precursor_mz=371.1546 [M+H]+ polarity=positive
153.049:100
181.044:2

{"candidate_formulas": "C16H23FN4O3S (-0.4 ppm), C19H22N4O2S (+2.6 ppm), C18H24ClF5 (-3.6 ppm); 91 CHNOPSFCl formulas within 10 ppm", "formula": "C19H22N4O2S", "precursor_ion": "C19H23N4O2S+", "smiles": "O=C(c1ccccc1)N1CCN(C(=O)C2CCCN2c2nccs2)CC1", "instrument": "Bruker timsTOF Pro 2", "collision_energy": "40 eV", "ccs": "177.5"}
